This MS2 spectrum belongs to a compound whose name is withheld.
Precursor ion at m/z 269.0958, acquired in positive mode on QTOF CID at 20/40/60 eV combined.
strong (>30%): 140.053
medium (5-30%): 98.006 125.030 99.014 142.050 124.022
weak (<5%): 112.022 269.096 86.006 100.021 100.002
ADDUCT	[M+H]+
PRECURSOR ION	C12H17N2O3S+
FORMULA	C12H16N2O3S
GROUPS	carboxylic acid, amide, thiazole
NAME	2-{[2-(1,3-thiazol-2-yl)butan-2-yl]carbamoyl}cyclopropane-1-carboxylic acid
SMILES	c1csc(C(C)(CC)NC(=O)C2CC2C(=O)O)n1
